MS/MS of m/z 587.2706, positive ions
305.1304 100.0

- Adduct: [2M+Na]+
- Which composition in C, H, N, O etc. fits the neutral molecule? C14H22N2O2S
- Instrument: Bruker timsTOF Pro 2
- CE: 40 eV
- CCS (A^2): 243.8
